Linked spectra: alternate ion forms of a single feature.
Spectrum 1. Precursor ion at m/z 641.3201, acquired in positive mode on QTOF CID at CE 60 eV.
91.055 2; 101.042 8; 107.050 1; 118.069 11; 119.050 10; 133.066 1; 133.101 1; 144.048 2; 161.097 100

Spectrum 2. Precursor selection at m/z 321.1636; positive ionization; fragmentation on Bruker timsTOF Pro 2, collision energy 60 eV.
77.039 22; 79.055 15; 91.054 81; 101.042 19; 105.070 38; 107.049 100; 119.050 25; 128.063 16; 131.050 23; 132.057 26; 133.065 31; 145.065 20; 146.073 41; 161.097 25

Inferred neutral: 320.1564 from 641.3201 as [2M+H]+, 320.1563 from 321.1636 as [M+H]+
Identify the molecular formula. C17H24N2O2S. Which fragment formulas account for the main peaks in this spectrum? from the [M+H]+ precursor, 146.073 C10H10O+, 133.065 C9H9O+, 107.049 C7H7O+, 105.070 C8H9+, 91.054 C7H7+. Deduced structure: c1cccc2c1OC(C)(C)CC2NC(=O)NC1CCSCC1.
